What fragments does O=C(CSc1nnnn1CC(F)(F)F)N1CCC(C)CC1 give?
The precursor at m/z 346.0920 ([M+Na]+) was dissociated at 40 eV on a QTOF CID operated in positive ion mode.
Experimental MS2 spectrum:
mz <- c(70.066, 95.061, 137.072, 120.077, 153.071, 141.072, 141.069)
intensity <- c(100, 62, 44, 15, 12, 10, 9)
Ion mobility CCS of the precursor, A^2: 177.2
